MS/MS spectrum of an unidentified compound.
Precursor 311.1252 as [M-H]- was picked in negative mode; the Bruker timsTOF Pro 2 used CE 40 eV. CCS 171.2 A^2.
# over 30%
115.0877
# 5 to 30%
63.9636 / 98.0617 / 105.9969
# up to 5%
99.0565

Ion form [M-H]-; neutral M computed as 311.1252 + 1.0073 = 312.1325.
Of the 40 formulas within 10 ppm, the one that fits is C12H22F2N2O3S (+1.8 ppm, RDBE 2).
Top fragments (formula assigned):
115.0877 C5H11N2O-, loss of C7H10F2O2S
105.9969 C2H4NO2S-, loss of C10H17F2NO
98.0617 C5H8NO-, loss of C7H13F2NO2S
63.9636 O2S-, loss of C12H21F2N2O
Fragment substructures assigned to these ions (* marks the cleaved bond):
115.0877 *NC(C)C(=O)NCC
105.9969 *C(C)NS(*)(=O)=O
98.0617 *C(C)C(=O)NCC
Identification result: 2-[(2,2-difluorocyclohexyl)methanesulfonamido]-N-ethylpropanamide (C12H22F2N2O3S) with SMILES CCNC(=O)C(C)NS(=O)(=O)CC1CCCCC1(F)F.
